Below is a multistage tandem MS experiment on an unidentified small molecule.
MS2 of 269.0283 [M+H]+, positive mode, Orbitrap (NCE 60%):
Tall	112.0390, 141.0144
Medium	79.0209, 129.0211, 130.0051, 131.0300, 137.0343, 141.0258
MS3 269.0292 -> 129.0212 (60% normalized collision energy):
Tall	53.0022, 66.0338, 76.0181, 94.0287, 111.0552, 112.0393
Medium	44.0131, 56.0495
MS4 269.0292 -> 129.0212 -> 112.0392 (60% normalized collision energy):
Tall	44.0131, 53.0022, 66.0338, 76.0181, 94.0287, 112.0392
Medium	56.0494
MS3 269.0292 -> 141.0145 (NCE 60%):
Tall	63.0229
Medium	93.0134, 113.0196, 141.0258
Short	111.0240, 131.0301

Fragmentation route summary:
C12H8ClF2N2O+ -(C7H2F2O)-> C5H6ClN2+
C12H8ClF2N2O+ -(C5H5ClN2)-> C7H3F2O+
{"formula": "C12H7ClF2N2O", "smiles": "O=C(Nc1ccc(Cl)nc1)c1ccc(F)c(F)c1"}
